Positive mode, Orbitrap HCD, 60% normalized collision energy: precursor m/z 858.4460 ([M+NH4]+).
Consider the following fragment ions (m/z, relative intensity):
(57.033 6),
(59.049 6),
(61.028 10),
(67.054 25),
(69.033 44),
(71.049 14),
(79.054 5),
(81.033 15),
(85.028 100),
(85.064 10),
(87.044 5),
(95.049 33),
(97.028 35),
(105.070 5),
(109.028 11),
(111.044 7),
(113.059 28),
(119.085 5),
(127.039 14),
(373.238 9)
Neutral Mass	840.4144
Formula	C42H64O17
Fragments	113.059 C6H9O2+; 97.028 C5H5O2+; 95.049 C6H7O+; 85.028 C4H5O2+; 69.033 C4H5O+
Class	Carbohydrates and carbohydrate conjugates
Smiles	COC1CC(OC2CCC3(C)C(CCC45CCC(C6=CC(=O)OC6)C(C)(CCC43)C5=O)C2)OC(C)C1OC1OC(COC2OC(CO)C(O)C(O)C2O)C(O)C(O)C1O
